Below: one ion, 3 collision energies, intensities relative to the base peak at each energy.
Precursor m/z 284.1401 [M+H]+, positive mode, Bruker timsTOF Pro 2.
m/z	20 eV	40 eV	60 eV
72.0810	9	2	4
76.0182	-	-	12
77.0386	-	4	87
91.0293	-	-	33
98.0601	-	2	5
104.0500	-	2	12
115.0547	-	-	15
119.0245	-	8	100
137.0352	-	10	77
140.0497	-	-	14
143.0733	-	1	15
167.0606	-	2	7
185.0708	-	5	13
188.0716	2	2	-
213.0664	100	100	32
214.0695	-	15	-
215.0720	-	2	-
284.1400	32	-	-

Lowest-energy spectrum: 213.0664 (C12H9N2O2+) on top. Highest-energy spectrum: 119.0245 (C6H3N2O+) on top.
FRAGMENTS: 213.0664 C12H9N2O2+, 185.0708 C11H9N2O+, 143.0733 C10H9N+, 140.0497 C10H6N+, 137.0352 C6H5N2O2+, 119.0245 C6H3N2O+, 91.0293 C5H3N2+, 77.0386 C6H5+
FORMULA: C16H17N3O2
SMILES: c1(Oc2cc(NC(=O)N3CCCC3)ccn2)ccccc1
NAME: N-(2-phenoxypyridin-4-yl)pyrrolidine-1-carboxamide
